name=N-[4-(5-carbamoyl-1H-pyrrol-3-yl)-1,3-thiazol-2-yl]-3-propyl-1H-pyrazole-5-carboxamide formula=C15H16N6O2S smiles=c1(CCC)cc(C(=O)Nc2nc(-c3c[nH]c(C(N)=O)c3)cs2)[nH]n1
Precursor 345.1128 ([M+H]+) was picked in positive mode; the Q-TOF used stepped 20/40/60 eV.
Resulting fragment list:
| m/z | rel. int. | ion |
|---|---|---|
| 108.032 | 69 |  |
| 137.072 | 999 | C7H9N2O+ |
| 164.028 | 53 | C7H6N3S+ |
| 192.023 | 199 | C8H6N3OS+ |
| 310.076 | 39 | C15H12N5OS+ |
| 328.087 | 674 | C15H14N5O2S+ |
| 330.085 | 57 |  |
| 345.113 | 190 | C15H17N6O2S+ |
